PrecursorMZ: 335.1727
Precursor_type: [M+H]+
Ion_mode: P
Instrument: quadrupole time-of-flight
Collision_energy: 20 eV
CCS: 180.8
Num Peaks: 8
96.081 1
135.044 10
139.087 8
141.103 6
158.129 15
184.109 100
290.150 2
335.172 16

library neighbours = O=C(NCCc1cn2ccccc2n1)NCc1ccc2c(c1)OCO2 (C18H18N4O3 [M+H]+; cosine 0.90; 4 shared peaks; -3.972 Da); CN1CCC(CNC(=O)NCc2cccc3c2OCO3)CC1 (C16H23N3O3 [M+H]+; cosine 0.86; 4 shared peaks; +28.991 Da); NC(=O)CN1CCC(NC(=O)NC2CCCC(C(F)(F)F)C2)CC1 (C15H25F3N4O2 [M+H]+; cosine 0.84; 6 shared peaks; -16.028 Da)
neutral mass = 334.1641
candidate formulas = C15H27ClN2O4 (-1.5 ppm), C16H22N4O4 (+3.9 ppm), C14H27F4O2P (-9.1 ppm); 36 CHNOPSFCl formulas within 10 ppm
formula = C16H22N4O4
fragments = 184.109 C8H14N3O2+, 158.129 C7H16N3O+, 141.103 C7H13N2O+, 139.087 C7H11N2O+, 135.044 C8H7O2+
diagnostic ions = 135.044 = methylenedioxybenzyl or methoxybenzoyl
smiles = NC(=O)CN1CCC(NC(=O)NCc2ccc3c(c2)OCO3)CC1
